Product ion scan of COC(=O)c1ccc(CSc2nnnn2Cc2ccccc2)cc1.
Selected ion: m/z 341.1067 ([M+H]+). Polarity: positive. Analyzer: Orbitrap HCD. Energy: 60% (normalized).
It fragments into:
S (over 30%): 91.054 [C7H7+]
M (5 to 30%): 121.065 [C8H9O+],149.060 [C9H9O2+]
W (up to 5%): 65.039
